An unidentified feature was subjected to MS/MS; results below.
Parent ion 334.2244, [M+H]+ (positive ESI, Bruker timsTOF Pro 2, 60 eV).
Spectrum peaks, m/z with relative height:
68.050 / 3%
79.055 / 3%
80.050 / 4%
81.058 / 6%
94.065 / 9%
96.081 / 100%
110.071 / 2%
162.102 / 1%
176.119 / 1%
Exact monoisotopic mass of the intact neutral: 333.2165
Give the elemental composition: C17H27N5O2
Q: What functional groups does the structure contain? amide, tertiary amine, piperidine, morpholine
Resolved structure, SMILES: CC1CN(C(=O)CN2CCC(c3nnc4n3CCC4)CC2)CCO1
